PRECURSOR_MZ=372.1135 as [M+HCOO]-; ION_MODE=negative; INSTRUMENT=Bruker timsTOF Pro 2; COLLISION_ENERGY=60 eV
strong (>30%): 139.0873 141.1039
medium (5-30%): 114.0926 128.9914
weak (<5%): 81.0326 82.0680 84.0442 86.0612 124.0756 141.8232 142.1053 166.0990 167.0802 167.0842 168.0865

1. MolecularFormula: C15H19ClFN3O2
2. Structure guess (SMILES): CNC(=O)C1CCCC1NC(=O)NCc1ccc(Cl)cc1F
